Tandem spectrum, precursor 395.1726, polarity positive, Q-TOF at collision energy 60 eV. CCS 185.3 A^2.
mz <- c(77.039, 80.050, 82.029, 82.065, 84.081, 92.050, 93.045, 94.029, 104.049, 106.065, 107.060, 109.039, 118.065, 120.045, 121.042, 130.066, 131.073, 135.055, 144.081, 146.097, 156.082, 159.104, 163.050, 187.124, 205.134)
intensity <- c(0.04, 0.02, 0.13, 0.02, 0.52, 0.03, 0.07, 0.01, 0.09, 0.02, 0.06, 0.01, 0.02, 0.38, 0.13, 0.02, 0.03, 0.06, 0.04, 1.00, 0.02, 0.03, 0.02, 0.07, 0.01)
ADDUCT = [M+H]+
FORMULA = C21H22N4O4
SMILES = CN(C(=O)CCc1nc(-c2ccco2)no1)C1CCCN(c2ccccc2)C1=O
